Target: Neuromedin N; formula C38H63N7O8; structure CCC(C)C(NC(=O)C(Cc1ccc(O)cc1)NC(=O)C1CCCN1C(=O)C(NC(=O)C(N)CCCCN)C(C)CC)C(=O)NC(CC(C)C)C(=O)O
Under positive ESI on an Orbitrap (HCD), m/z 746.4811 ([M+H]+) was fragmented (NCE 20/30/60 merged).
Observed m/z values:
70.0649 100 C4H8N+
84.0805 31 C5H10N+
86.0962 24 C5H12N+
110.0711 5
129.1021 14 C6H13N2O+
136.0755 32 C8H10NO+
159.1129 6 C7H15N2O2+
233.1287 32 C13H17N2O2+
245.1863 17 C12H25N2O3+
261.1234 80 C14H17N2O3+
374.2073 20 C20H28N3O4+
505.3025 6 C26H41N4O6+
